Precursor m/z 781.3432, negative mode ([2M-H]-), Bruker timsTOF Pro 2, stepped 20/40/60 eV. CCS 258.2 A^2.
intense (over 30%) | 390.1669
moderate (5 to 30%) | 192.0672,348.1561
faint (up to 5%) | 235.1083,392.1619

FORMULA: C19H25N3O6
PRECURSOR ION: C38H49N6O12-
SMILES: C(=O)(c1cccc(C(=O)N2CCOC(CN(CC(=O)O)C(C)=O)C2)c1)N(C)C
